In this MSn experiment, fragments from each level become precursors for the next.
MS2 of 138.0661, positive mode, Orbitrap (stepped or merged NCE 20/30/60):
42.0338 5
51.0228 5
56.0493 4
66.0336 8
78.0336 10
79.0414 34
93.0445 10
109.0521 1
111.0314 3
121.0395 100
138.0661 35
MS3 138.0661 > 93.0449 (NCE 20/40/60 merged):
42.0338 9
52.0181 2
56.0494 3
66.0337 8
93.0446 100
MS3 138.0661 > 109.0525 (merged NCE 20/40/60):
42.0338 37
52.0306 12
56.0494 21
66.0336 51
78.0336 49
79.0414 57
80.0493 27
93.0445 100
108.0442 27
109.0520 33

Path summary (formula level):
C6H8N3O+ -(CH3NO)-> C5H5N2+
C6H8N3O+ -(HN2)-> C6H7NO+
{"adduct": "[M+H]+", "formula": "C6H7N3O", "class": "Pyridines and derivatives / Pyridinecarboxylic acids and derivatives", "smiles": "NNC(=O)c1ccncc1", "name": "isoniazid"}
